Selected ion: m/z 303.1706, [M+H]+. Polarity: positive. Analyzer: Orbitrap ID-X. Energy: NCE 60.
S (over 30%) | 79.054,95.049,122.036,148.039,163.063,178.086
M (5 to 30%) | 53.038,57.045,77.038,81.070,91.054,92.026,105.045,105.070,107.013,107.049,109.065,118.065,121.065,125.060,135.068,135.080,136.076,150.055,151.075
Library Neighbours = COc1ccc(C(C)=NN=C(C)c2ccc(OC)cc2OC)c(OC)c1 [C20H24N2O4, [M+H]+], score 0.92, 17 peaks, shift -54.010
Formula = C17H22N2O3
Fragments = 178.086 C10H12NO2+; 163.063 C9H9NO2+; 122.036 C7H6O2+; 95.049 C6H7O+; 79.054 C6H7+
Rdbe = 8
Name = N'-[1-(2,4-dimethoxyphenyl)ethylidene]spiro[2.3]hexane-1-carbohydrazide
Smiles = COc1ccc(C(C)=NNC(=O)C2CC23CCC3)c(OC)c1
